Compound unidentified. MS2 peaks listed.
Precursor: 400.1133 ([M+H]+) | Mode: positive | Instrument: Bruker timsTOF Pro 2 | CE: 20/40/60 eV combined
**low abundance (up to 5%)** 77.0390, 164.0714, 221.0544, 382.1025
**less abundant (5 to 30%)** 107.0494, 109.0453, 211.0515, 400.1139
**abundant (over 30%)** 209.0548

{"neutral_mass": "399.1053", "precursor_ion": "C20H19FN3O3S+", "fragments": "221.0544 C11H10FN2S+, 209.0548 C10H10FN2S+, 109.0453 C7H6F+, 107.0494 C7H7O+, 77.0390 C6H5+", "diagnostic_ions": "109.0453 = fluorobenzyl, 77.0390 = phenyl", "formula": "C20H18FN3O3S", "rdbe": "13", "groups": "amide; benzene ring; thiazole; aryl fluoride", "smiles": "O=C(COc1ccccc1)NCC(=O)Nc1ncc(Cc2ccccc2F)s1", "name": "N-[({5-[(2-fluorophenyl)methyl]-1,3-thiazol-2-yl}carbamoyl)methyl]-2-phenoxyacetamide"}
